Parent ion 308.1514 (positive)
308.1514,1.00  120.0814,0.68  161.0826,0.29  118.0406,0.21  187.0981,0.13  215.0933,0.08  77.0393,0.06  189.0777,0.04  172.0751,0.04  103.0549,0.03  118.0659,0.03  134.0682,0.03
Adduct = [M+H]+
Neutral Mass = 307.1433
Formula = C17H17N5O
Diagnostic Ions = 77.0393 = phenyl
Groups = lactam; benzene ring; pyrimidine
Smiles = c1cc2c(NC3CC(C)N(c4ccccc4)C3=O)ncnc2[nH]1
Instrument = Bruker timsTOF Pro 2
Collision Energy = stepped 20/40/60 eV
Ccs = 175.2
